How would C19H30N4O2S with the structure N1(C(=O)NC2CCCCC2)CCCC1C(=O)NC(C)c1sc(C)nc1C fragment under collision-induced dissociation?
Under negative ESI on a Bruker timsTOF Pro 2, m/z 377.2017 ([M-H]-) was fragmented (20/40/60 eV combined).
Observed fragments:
+++, above 30% of base peak: [252.118]
++, 5-30%: [113.073, 70.997, 112.023, 139.087]
+, below 5%: [377.202]
CCS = 196.2
